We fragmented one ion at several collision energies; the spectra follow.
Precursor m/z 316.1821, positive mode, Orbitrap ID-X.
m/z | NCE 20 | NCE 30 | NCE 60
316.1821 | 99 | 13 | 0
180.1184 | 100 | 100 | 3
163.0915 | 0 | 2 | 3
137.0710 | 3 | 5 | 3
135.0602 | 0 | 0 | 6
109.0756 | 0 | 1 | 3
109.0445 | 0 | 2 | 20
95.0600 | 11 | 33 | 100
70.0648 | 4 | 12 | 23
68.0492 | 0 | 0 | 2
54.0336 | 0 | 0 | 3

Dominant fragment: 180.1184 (C11H15FN+) at low energy, 95.0600 (C5H7N2+) at high energy.
Adduct	[M+H]+
Fragments	180.1184 C11H15FN+; 109.0445 C7H6F+; 95.0600 C5H7N2+; 70.0648 C4H8N+
Formula	C18H22FN3O
Smiles	Cn1cc(CCC(=O)N2CCCC2Cc2cccc(F)c2)cn1
Name	1-{2-[(3-fluorophenyl)methyl]pyrrolidin-1-yl}-3-(1-methyl-1H-pyrazol-4-yl)propan-1-one
